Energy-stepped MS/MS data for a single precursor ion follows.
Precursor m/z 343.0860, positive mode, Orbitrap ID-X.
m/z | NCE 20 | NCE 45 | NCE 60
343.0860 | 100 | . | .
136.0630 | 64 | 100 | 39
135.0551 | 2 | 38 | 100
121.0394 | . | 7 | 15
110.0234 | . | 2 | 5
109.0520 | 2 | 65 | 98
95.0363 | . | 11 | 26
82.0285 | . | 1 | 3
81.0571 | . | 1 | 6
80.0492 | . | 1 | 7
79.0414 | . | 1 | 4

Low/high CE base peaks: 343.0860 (C16H15N4O3S+) / 135.0551 (C7H7N2O+).
ADDUCT: [M+H]+
FRAGMENTS: 136.0630 C7H8N2O+, 135.0551 C7H7N2O+, 121.0394 C6H5N2O+
FORMULA: C16H14N4O3S
SMILES: O=S(=O)(c1cnn(-c2ccccc2)c1)N1CCOc2ccncc21
